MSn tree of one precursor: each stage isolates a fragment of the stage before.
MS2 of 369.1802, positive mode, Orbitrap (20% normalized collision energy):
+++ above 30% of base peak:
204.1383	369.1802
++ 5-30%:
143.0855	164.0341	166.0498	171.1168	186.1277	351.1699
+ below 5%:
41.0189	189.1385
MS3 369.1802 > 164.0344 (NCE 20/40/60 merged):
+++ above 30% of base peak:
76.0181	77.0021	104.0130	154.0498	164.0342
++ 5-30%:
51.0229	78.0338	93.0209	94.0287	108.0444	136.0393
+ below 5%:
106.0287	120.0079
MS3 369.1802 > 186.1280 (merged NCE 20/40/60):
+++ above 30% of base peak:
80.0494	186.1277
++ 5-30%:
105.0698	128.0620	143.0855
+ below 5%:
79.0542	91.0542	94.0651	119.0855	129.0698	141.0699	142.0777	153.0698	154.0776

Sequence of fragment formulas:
C21H25N2O4+ -(C13H19NO)-> C8H6NO3+
C21H25N2O4+ -(C8H9NO4)-> C13H16N+
adduct	[M+H]+
formula	C21H24N2O4
smiles	COC(=O)c1cncc(C(=O)N2CCC(C(O)c3ccccc3C)CC2)c1
